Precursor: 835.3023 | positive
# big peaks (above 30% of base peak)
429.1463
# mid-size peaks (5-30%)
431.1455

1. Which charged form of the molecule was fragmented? [2M+Na]+
2. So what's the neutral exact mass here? 406.1562
3. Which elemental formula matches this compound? C20H26N2O5S
4. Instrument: Bruker timsTOF Pro 2
5. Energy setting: 20/40/60 eV combined
6. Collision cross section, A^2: 279.0
